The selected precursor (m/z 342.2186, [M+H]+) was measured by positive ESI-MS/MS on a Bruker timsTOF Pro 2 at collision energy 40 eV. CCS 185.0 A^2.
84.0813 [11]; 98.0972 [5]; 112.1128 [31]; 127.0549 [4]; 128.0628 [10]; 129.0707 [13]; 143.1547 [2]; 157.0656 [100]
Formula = C20H27N3O2
Smiles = CN(CC1(N(C)C)CCC1)C(=O)NC(c1ccccc1)c1ccco1
Name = 3-{[1-(dimethylamino)cyclobutyl]methyl}-1-[(furan-2-yl)(phenyl)methyl]-3-methylurea
